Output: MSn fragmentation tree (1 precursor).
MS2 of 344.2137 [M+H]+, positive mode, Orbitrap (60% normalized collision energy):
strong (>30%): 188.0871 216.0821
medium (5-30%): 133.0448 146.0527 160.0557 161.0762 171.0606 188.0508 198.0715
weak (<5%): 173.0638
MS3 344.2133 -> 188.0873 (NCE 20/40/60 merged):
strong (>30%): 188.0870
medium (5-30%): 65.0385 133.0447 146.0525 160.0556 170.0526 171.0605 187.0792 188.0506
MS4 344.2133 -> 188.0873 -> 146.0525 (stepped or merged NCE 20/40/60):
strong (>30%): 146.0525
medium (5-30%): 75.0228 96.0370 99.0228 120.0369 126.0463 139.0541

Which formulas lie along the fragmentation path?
C20H27FN3O+ -(C8H16N2O)-> C12H11FN+ -(C2H4N)-> C10H7F+
{"formula": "C20H26FN3O", "smiles": "CCCN1CCN(C(=O)c2cc(-c3ccc(F)cc3)cn2CC)CC1", "name": "1-[1-ETHYL-4-(4-FLUOROPHENYL)-1H-PYRROLE-2-CARBONYL]-4-PROPYLPIPERAZINE"}
